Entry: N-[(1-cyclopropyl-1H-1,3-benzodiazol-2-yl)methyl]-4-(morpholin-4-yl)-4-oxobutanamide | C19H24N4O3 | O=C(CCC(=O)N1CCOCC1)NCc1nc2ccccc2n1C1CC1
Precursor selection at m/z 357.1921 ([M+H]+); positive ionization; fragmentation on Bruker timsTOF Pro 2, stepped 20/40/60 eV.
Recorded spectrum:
tall: 357.193	171.092	170.082
medium: 270.124	169.077	156.069	142.087	114.055	88.076	70.029
short: 188.119	143.061	131.063	130.065	114.092	86.060
